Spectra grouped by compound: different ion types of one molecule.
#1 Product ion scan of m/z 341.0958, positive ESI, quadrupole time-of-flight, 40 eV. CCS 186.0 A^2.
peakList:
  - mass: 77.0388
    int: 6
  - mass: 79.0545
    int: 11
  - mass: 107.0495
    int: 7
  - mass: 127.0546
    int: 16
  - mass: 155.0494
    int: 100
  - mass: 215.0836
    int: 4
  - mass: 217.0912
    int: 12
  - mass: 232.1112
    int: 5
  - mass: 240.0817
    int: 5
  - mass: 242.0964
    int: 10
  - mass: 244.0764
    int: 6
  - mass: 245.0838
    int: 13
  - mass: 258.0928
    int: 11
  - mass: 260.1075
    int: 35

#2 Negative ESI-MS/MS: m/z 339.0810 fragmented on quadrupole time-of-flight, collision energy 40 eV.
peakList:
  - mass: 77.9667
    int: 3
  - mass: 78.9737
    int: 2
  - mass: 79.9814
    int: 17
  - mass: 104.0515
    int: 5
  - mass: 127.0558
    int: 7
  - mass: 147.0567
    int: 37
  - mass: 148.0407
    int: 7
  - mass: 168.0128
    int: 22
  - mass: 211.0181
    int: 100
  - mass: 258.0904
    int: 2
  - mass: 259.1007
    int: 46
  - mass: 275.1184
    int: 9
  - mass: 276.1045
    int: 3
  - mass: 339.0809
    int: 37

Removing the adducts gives 340.0885 from 341.0958 as [M+H]+; 340.0883 from 339.0810 as [M-H]-.
Formula	C18H16N2O3S
Fragments	from the [M+H]+ precursor, 260.1075 C18H14NO+, 258.0928 C18H12NO+, 245.0838 C17H11NO+, 155.0494 C11H7O+, 127.0546 C10H7+
Smiles	Cc1ccc(NC(=O)c2ccc3ccccc3c2)cc1S(N)(=O)=O
